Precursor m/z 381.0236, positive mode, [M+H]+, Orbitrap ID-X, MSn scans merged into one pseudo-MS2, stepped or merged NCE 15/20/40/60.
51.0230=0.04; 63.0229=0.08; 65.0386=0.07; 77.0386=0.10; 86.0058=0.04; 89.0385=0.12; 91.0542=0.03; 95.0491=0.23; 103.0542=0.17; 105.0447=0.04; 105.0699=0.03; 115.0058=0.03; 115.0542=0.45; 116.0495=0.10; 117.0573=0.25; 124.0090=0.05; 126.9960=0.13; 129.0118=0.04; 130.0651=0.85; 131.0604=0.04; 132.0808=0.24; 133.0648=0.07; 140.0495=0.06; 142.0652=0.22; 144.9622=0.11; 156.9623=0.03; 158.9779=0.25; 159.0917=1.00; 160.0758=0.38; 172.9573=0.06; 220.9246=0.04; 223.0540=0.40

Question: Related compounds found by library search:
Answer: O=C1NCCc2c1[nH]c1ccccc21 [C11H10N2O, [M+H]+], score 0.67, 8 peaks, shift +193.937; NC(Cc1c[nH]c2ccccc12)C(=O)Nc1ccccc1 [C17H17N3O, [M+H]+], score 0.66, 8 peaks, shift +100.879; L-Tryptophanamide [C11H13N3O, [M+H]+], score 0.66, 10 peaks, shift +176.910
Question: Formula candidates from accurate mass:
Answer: C19H7F2N2O3P (+0.2 ppm), C15H13ClN4O2S2 (-1.4 ppm), C12H13FN2O7S2 (+4.0 ppm); 102 CHNOPSFCl formulas within 5 ppm
Question: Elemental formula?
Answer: C15H13ClN4O2S2
Question: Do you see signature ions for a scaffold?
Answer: 130.0651 = indolylmethyl (quinolinium); 77.0386 = phenyl
Question: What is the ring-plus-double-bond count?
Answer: 11
Question: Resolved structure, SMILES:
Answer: NCCc1cn(S(=O)(=O)c2c(Cl)nc3sccn23)c2ccccc12
